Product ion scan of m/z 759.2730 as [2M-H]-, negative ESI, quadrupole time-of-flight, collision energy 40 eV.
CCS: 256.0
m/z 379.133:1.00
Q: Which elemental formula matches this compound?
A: C18H24N2O5S
Q: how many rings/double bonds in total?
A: 8
